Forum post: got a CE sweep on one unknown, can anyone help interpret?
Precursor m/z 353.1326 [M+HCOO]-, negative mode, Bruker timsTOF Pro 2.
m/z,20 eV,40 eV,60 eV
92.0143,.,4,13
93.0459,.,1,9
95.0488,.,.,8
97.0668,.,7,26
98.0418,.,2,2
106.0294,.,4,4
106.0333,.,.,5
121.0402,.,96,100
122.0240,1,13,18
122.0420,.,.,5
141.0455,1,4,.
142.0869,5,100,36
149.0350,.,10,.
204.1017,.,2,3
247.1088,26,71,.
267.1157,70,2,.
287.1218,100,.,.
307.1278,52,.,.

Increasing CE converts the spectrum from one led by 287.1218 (C13H17F2N2O3-) to one led by 121.0402 (C6H5N2O-).
Best-fit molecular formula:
C13H19F3N2O3
Assigned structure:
NC(=O)C1CN(C(=O)C2(O)CCCCC2)CC1C(F)(F)F
